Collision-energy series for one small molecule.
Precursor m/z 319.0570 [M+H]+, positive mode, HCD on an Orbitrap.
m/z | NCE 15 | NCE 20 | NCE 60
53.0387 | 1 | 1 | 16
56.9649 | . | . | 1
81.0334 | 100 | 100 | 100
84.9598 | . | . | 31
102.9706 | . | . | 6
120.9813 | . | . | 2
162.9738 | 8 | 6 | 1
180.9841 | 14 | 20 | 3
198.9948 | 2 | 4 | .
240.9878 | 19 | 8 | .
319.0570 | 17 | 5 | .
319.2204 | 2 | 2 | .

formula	C15H14N2O2S2
smiles	CSc1nc2sc3c(c2c(=O)n1Cc1ccco1)CCC3
